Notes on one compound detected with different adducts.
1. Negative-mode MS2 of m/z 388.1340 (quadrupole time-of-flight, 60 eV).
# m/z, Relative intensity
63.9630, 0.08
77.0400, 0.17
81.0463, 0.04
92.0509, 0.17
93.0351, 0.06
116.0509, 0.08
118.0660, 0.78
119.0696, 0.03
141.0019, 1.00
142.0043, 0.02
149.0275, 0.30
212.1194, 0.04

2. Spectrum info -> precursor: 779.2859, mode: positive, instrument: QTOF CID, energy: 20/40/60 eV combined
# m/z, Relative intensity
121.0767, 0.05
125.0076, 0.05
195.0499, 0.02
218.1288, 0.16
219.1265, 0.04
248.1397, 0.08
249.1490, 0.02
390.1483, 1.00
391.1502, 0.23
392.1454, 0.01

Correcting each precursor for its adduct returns 389.1413 from 388.1340 as [M-H]-; 389.1393 from 779.2859 as [2M+H]+.
{"formula": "C19H23N3O4S", "fragments": "from the [2M+H]+ precursor, 390.1483 C19H24N3O4S+, 248.1397 C13H18N3O2+, 218.1288 C12H16N3O+, 121.0767 C7H9N2+", "smiles": "O=C(NC1CCc2[nH]ncc2C1)C1(S(=O)(=O)c2ccccc2)CCOCC1", "name": "4-(benzenesulfonyl)-N-(4,5,6,7-tetrahydro-1H-indazol-5-yl)oxane-4-carboxamide"}
